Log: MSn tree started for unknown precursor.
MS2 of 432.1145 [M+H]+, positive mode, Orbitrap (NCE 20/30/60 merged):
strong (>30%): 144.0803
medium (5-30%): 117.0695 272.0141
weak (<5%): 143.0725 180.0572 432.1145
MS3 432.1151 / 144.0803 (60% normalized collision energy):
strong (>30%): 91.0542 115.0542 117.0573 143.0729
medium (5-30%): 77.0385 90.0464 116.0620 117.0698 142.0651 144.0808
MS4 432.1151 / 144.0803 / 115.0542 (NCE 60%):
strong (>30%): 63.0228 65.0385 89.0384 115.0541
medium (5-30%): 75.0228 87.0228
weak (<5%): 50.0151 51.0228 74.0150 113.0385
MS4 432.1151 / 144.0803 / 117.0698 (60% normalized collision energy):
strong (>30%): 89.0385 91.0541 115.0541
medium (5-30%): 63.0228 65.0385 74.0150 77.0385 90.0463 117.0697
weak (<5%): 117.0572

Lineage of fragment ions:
C21H23ClN3O3S+, minus C11H13ClN2O3S gives C10H10N+, minus CH3N gives C9H7+
C21H23ClN3O3S+, minus C11H13ClN2O3S gives C10H10N+, minus CHN gives C9H9+
Formula: C21H22ClN3O3S
Smiles: O=C(NCCc1c[nH]c2ccccc12)c1ccc(Cl)c(N2CCCCS2(=O)=O)c1
